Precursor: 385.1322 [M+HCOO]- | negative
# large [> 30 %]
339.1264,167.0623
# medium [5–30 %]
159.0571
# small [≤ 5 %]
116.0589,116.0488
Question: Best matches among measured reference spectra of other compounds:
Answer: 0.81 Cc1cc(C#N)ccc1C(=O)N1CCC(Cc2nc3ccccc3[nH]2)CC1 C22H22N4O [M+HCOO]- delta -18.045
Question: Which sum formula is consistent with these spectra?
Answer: C18H17FN4O2
Question: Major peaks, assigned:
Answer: 339.1264 C18H16FN4O2-, 167.0623 C8H8FN2O-
Question: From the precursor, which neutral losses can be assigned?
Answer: CH2O2 (formic acid from the adduct) to 339.1264
Question: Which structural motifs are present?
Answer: amide, aniline nitrogen, benzene ring, aryl fluoride
Question: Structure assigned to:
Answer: N-(3-{[(5-benzyl-1,3,4-oxadiazol-2-yl)methyl]amino}-4-fluorophenyl)acetamide
Question: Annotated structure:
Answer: c1(Cc2nnc(CNc3cc(NC(C)=O)ccc3F)o2)ccccc1
Question: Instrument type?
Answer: Bruker timsTOF Pro 2
Question: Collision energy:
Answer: 20 eV
Question: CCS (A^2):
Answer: 255.8
